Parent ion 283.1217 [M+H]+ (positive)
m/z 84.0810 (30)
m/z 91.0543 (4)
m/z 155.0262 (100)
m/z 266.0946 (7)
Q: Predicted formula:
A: C14H19ClN2O2
Q: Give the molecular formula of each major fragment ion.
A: 266.0946 C14H17ClNO2+; 155.0262 C8H8ClO+; 84.0810 C5H10N+
Q: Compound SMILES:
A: Clc1cc(OC)ccc1CC(=O)N1CCCC1CN
Q: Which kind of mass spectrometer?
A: Bruker timsTOF Pro 2
Q: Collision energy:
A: 40 eV
Q: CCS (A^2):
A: 167.1
